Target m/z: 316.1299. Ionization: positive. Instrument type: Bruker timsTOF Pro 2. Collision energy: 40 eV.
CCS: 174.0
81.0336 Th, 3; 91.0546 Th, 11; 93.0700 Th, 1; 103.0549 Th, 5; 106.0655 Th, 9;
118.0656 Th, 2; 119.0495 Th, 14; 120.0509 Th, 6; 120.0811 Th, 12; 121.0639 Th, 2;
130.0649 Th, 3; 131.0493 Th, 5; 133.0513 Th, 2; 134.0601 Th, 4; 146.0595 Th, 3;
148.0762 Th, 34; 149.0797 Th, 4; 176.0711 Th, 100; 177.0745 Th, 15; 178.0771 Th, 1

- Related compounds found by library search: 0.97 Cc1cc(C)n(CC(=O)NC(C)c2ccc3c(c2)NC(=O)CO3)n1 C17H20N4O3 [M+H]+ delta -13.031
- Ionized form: [M+H]+
- Anyone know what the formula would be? C16H17N3O4
- Product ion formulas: 176.0711 C10H10NO2+; 148.0762 C9H10NO+; 119.0495 C8H7O+
- What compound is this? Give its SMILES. c1coc(CNC(=O)NC(C)c2ccc3c(c2)NC(=O)CO3)c1
